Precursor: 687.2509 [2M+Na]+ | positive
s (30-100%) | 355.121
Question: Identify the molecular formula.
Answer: C16H20N4O2S
Question: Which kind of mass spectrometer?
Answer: Bruker timsTOF Pro 2
Question: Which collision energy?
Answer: 20 eV
Question: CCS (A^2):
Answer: 262.9
